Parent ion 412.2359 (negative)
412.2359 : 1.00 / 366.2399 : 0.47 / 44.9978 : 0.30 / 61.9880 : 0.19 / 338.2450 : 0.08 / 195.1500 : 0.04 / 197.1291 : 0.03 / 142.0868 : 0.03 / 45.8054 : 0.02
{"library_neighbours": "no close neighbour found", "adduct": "[M-H]-", "neutral_mass": "413.2427", "candidate_formulas": "C15H37ClN7O2P (-0.8 ppm), C22H31N5O3 (+1.2 ppm), C19H32FN5O4 (-1.6 ppm), C18H36FNO8 (+1.6 ppm), C20H28FN9 (-4.8 ppm); 30 CHNOPSFCl formulas within 5 ppm", "formula": "C22H31N5O3", "smiles": "CCn1c(=O)[nH]c2cc(C(=O)N(C)C3CCN(C4CCN(C)CC4)C3)ccc2c1=O", "instrument": "Orbitrap ID-X", "collision_energy": "20% (normalized)"}
